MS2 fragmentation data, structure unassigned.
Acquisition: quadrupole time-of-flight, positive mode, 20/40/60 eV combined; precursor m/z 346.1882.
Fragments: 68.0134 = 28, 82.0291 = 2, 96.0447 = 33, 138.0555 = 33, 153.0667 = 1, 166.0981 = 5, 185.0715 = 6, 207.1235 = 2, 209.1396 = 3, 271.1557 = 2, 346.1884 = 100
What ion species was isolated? [M+H]+. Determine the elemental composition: C17H23N5O3. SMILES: CCc1noc(C)c1C(=O)N1CCN(c2nc(C)cc(OC)n2)CC1.
